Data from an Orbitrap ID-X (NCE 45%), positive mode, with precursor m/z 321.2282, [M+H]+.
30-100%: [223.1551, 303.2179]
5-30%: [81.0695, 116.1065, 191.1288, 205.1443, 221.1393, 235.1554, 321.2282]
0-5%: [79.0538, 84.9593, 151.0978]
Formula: C17H28N4O2
Smiles: CN(CC1(O)CCCC1)c1cc(N2CCCC(CO)C2)ncn1
